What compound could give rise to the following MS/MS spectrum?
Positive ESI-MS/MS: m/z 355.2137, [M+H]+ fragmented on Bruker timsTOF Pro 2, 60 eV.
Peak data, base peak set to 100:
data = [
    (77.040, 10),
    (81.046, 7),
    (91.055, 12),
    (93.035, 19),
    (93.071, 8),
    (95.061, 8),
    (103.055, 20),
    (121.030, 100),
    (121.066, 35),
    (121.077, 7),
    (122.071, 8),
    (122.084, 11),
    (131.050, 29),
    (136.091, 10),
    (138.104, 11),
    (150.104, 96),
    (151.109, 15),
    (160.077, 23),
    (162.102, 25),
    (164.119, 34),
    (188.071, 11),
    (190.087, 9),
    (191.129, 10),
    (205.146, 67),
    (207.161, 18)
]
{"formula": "C20H26N4O2", "smiles": "CCOc1ccccc1C(=O)N1CCN(c2ccnc(C(C)C)n2)CC1"}
